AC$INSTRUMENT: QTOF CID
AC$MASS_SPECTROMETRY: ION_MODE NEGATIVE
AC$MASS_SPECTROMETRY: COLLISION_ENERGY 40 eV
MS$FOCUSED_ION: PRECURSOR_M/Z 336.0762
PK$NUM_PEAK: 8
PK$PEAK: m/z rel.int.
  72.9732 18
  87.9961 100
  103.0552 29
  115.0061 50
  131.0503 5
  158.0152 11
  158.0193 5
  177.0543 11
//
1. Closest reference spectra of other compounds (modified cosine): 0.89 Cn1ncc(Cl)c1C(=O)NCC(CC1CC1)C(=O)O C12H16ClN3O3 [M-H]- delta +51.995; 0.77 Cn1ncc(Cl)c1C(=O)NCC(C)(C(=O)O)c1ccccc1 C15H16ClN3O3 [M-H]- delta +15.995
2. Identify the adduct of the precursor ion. [M-H]-
3. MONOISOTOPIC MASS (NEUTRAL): 337.0829
4. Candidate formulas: C15H16ClN3O4 (+1.6 ppm), C12H23Cl2F2NOS (-3.2 ppm), C9H18ClF2N3O6 (-5.2 ppm); 84 CHNOPSFCl formulas within 10 ppm
5. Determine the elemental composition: C15H16ClN3O4
6. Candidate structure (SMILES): COc1cccc(C(CC(=O)O)NC(=O)c2c(Cl)cnn2C)c1
